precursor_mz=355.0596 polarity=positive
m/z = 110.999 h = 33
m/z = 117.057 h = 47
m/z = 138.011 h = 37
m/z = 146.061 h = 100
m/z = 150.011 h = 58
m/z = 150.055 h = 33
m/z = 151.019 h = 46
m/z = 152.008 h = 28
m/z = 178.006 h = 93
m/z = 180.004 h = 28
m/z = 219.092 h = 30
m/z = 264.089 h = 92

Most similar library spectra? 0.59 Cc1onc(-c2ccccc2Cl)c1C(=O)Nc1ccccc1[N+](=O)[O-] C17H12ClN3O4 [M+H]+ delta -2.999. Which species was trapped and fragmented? [M+H]+. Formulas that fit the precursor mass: C17H11ClN4O3 (+1.0 ppm), C14H15Cl2F3N2O (+2.7 ppm), C12H12Cl2N8O (+3.4 ppm), C10H15F5N2O2S2 (+7.9 ppm), C17H16ClFO3S (+8.6 ppm); 153 CHNOPSFCl formulas within 10 ppm. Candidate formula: C17H11ClN4O3. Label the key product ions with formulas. 150.055 C8H8NO2+; 117.057 C8H7N+; 110.999 C6H4Cl+. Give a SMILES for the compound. O=C(Nc1ccc2c(c1)C(=O)OC2)c1cn(-c2cccc(Cl)c2)nn1. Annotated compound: 1-(3-chlorophenyl)-N-(3-oxo-1,3-dihydro-2-benzofuran-5-yl)-1H-1,2,3-triazole-4-carboxamide. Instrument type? Bruker timsTOF Pro 2. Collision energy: 40 eV. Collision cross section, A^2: 182.0.
